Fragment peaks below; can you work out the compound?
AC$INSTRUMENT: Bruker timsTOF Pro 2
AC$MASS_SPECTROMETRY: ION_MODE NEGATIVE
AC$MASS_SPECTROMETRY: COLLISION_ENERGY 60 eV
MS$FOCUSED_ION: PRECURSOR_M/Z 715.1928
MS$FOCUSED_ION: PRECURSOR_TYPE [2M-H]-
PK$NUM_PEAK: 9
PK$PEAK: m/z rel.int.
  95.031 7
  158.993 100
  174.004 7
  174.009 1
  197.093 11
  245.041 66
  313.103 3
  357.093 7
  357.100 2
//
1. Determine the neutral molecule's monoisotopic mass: 358.0999
2. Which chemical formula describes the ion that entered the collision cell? C30H37F2N4O10S2-
3. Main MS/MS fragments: 197.093 C9H13N2O3-, 158.993 C6H4FO2S-, 95.031 C6H4F-
4. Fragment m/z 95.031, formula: C6H4F-
5. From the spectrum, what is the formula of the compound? C15H19FN2O5S
6. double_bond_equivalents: 7
7. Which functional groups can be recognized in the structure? carboxylic acid, amide, sulfonamide, benzene ring, aryl fluoride
8. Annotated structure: CC(NS(=O)(=O)c1ccc(F)cc1)C(=O)NC1(CC(=O)O)CCC1
